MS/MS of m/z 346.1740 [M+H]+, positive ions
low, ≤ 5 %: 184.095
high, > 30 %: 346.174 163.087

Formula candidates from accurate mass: C16H22F3N3O2 (+0.9 ppm), C9H22F3N9S (-1.1 ppm), C12H18F3N9 (+8.7 ppm), C12H29Cl2N5O2 (-9.0 ppm); 46 CHNOPSFCl formulas within 10 ppm
Give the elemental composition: C16H22F3N3O2
MS2 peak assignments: 163.087 C9H11N2O+
SMILES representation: c1(C)cc(C)nc(C)c1NC(=O)N1CCC(OC)(C(F)(F)F)CC1
Instrument: Bruker timsTOF Pro 2
Which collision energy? 20 eV
CCS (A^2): 180.9
